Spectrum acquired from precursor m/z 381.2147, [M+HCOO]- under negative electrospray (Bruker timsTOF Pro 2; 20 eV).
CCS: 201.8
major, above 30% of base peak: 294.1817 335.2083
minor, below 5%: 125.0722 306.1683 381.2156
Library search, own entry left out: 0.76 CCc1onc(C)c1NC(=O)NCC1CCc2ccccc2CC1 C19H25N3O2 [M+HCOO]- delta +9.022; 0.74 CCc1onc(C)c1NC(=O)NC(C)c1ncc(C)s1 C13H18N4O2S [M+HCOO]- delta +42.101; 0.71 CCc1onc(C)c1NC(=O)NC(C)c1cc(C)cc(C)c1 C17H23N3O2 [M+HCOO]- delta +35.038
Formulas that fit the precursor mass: C17H28N4O3 (+1.1 ppm), C16H33ClN2O3 (-4.4 ppm), C17H31ClF2N2 (+6.3 ppm); 19 CHNOPSFCl formulas within 10 ppm
Write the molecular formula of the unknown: C17H28N4O3
Looking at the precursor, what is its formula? C18H29N4O5-
Which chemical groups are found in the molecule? tertiary amine; urea; piperidine
Report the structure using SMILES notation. CCc1onc(C)c1NC(=O)NC1CCN(CC2CCOC2)CC1
Molecule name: 3-(5-ethyl-3-methyl-1,2-oxazol-4-yl)-1-{1-[(oxolan-3-yl)methyl]piperidin-4-yl}urea
